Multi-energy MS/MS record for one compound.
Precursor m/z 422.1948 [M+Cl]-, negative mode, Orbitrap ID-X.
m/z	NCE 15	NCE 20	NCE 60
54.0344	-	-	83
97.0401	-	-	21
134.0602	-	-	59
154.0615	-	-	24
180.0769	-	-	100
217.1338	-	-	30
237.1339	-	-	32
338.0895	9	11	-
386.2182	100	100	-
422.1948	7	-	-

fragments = 386.2182 C20H28N5O3-; 217.1338 C13H17N2O-; 154.0615 C6H8N3O2-; 97.0401 C4H5N2O-; 54.0344 C3H4N-
formula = C20H29N5O3
class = Piperazines
smiles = COc1ccccc1N1CCN(CCCNc2cc(=O)n(C)c(=O)n2C)CC1
name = urapidil
